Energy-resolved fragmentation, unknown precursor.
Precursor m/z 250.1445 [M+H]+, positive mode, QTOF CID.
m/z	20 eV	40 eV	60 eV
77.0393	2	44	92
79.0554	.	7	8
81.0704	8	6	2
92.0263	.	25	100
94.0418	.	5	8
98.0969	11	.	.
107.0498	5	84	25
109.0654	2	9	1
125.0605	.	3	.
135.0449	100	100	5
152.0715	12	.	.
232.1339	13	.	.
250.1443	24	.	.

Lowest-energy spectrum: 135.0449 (C8H7O2+) on top. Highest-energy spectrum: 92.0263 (C6H4O+) on top.
{"fragments": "232.1339 C14H18NO2+; 152.0715 C8H10NO2+; 135.0449 C8H7O2+; 107.0498 C7H7O+; 98.0969 C6H12N+; 92.0263 C6H4O+; 77.0393 C6H5+", "formula": "C14H19NO3", "smiles": "COc1cccc(C(=O)NC2CCCC2CO)c1", "name": "rac-N-[(1R,2S)-2-(hydroxymethyl)cyclopentyl]-3-methoxybenzamide"}
